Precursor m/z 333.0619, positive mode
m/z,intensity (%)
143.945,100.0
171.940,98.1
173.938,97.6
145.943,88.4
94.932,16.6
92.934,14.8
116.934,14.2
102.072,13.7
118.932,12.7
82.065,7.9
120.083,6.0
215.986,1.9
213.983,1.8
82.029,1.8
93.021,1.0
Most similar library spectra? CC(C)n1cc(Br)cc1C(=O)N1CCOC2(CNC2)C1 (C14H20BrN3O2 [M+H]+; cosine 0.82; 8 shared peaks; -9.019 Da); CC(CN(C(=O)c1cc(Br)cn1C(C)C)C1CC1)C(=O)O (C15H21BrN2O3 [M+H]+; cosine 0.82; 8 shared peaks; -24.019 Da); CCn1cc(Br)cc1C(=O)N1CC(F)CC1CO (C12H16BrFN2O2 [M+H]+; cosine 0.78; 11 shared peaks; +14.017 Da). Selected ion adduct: [M+H]+. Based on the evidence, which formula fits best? C13H18BrFN2O2. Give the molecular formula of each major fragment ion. 120.083 C5H11FNO+, 102.072 C5H9FN+, 82.065 C5H8N+. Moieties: amide; alcohol; pyrrolidine; aryl bromide. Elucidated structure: CC(C)n1cc(Br)cc1C(=O)N1CC(F)CC1CO. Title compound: [(2S,4S)-1-[4-bromo-1-(propan-2-yl)-1H-pyrrole-2-carbonyl]-4-fluoropyrrolidin-2-yl]methanol. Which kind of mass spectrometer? Bruker timsTOF Pro 2. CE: 60 eV. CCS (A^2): 169.1.
